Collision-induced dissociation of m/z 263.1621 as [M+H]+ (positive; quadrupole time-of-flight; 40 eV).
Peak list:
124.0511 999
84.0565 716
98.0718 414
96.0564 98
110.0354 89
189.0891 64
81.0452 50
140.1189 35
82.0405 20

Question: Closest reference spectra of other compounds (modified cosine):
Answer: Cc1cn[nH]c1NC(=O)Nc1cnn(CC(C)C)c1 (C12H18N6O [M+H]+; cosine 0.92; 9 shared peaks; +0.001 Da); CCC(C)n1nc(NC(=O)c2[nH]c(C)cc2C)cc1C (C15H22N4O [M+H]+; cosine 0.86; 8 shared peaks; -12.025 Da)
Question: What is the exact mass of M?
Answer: 262.1542
Question: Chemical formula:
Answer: C12H18N6O
Question: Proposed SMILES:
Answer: Cc1cc(NC(=O)Nc2cnn(C(C)(C)C)c2)[nH]n1
